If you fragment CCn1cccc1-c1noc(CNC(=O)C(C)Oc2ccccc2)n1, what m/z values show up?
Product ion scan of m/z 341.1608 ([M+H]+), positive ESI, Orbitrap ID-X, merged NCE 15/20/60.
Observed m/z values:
strong: 136.0868 [C7H10N3+], 121.0645 [C8H9O+], 178.0863 [C10H12NO2+]. medium: 206.0812, 161.0959, 193.1335, 93.0695 [C7H9+], 56.0494 [C3H6N+], 163.0502, 95.0725 [C6H9N+], 95.0487 [C6H7O+], 150.0913 [C9H12NO+], 80.0490 [C5H6N+], 341.1589 [C18H21N4O3+], 91.0538 [C7H7+], 219.1240 [C11H15N4O+].
